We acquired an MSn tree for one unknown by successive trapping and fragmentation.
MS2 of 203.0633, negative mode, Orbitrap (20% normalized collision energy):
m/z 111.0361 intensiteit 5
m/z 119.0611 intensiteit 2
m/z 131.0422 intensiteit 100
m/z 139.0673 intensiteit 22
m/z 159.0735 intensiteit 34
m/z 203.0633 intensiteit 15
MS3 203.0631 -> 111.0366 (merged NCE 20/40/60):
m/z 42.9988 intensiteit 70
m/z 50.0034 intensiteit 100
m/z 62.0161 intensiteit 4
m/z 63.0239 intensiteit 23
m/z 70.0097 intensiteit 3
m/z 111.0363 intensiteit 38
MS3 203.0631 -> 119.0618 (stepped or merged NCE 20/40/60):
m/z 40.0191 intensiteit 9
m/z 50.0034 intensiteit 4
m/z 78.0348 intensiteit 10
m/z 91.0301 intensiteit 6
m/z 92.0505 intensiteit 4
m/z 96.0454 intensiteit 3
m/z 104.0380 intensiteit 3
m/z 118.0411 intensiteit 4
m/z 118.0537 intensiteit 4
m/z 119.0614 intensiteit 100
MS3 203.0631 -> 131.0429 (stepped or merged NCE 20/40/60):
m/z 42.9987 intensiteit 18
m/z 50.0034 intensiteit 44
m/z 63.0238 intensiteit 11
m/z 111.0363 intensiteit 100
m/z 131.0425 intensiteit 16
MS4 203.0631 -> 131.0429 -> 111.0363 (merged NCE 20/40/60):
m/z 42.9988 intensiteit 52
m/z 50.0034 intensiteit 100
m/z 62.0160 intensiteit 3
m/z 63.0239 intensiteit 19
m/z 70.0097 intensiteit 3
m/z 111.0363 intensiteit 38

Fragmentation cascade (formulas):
C8H9F2N2O2- -(C3H5FO2)-> C5H4FN2-
C8H9F2N2O2- -(CH2F2O2)-> C7H7N2-
C8H9F2N2O2- -(C3H4O2)-> C5H5F2N2- -(FH)-> C5H4FN2-
adduct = [M-H]-
formula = C8H10F2N2O2
smiles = Cc1cc(C(F)F)nn1C(C)C(=O)O
